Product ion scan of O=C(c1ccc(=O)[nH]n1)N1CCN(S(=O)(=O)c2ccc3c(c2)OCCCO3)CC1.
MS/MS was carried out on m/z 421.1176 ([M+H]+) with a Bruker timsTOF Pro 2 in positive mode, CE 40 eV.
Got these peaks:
84.0681: 4 (C4H8N2+); 91.0542: 3 (C7H7+); 107.0128: 18 (C6H3O2+); 121.0289: 3 (C7H5O2+); 123.0194: 6 (C5H3N2O2+); 149.0603: 100 (C9H9O2+); 152.0459: 4 (C6H6N3O2+); 165.0551: 19; 177.0664: 14 (C9H9N2O2+); 207.0878: 7 (C9H11N4O2+)
213.0224: 33; 299.1043: 4 (C13H19N2O4S+)
